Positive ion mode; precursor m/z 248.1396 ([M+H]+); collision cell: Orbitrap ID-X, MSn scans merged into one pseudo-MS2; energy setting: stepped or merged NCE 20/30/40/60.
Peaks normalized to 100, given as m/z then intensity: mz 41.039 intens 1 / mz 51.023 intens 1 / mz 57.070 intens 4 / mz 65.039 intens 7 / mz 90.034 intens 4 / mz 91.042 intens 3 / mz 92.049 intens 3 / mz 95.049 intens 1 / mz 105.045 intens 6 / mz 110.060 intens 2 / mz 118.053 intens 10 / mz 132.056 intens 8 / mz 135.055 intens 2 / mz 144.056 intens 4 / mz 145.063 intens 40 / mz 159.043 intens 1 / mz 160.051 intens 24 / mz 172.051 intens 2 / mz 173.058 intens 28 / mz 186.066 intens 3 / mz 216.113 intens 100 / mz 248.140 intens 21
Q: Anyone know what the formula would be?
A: C13H17N3O2
Q: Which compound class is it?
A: Organoheterocyclic compounds > Benzimidazoles > 2-benzimidazolylcarbamic acid esters
Q: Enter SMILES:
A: n1c(NC(=O)OC)[nH]c2cc(CCCC)ccc12
Q: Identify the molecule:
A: Parbendazole
